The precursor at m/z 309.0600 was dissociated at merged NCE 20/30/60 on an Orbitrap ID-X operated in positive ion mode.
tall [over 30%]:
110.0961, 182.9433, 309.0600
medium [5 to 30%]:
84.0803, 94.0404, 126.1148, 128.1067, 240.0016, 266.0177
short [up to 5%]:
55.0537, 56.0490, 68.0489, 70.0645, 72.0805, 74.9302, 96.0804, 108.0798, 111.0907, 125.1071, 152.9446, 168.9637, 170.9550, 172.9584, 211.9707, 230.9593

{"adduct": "[M+H]+", "formula": "C14H17BrN2O", "fragments": "182.9433 C7H4BrO+; 110.0961 C7H12N+; 84.0803 C5H10N+", "groups": "amide; tertiary amine; benzene ring; pyrrolidine; aryl bromide", "smiles": "O=C(c1ccccc1Br)N1CC(N2CCCC2)C1"}
